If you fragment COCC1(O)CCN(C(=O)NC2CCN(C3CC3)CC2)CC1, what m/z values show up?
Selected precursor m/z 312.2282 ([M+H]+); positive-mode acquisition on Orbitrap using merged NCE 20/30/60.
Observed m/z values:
55.054 [7%] = C4H7+
67.054 [6%] = C5H7+
70.065 [8%] = C4H8N+
79.054 [6%] = C6H7+
96.080 [41%] = C6H10N+
124.112 [23%] = C8H14N+
128.107 [7%] = C7H14NO+
146.117 [30%] = C7H16NO2+
167.118 [100%] = C9H15N2O+
202.098 [6%]
312.229 [25%] = C16H30N3O3+
